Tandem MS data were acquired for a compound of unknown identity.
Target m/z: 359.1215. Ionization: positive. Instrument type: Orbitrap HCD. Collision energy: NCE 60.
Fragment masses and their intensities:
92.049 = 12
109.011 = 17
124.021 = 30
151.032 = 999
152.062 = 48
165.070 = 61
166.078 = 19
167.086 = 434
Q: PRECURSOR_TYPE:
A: [M+H]+
Q: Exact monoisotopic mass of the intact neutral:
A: 358.1140
Q: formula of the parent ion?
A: C22H19N2OS+
Q: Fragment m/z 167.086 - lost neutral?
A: C9H8N2OS
Q: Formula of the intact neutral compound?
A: C22H18N2OS
Q: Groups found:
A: amide; benzene ring; thiazole
Q: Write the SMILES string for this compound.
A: c1(C(CC(=O)Nc2nc3ccccc3s2)c2ccccc2)ccccc1
Q: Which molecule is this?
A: IGS-1.76
